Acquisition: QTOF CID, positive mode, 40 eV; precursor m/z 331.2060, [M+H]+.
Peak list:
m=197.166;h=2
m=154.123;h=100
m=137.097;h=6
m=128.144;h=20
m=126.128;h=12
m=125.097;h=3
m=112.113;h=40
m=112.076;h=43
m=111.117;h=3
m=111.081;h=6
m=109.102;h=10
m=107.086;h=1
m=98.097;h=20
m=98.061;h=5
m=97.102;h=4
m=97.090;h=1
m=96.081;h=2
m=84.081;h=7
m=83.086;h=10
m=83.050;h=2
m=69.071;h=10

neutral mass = 330.1977
precursor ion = C16H31N2O3S+
fragments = 154.123 C9H16NO+; 128.144 C8H18N+; 112.113 C7H14N+; 112.076 C6H10NO+; 98.097 C6H12N+
diagnostic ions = 84.081 = tetrahydropyridinium (piperidine type)
formula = C16H30N2O3S
rdbe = 3
groups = urea; piperidine
smiles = CC(C)C1CCN(C(=O)NCCS(=O)(=O)CC2CCC2)CC1
